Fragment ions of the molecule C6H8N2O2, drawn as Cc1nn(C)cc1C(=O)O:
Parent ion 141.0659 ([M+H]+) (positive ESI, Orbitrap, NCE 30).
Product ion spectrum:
           m/z (Th)  relative abundance                 Ion
-----------------------------------------------------------
             97.076                 100             C5H9N2+
             56.049                  59
            141.065                  50           C6H9N2O2+
             82.028                  14
             42.034                  11
             70.065                   8
            123.055                   6            C6H7N2O+
             84.044                   5
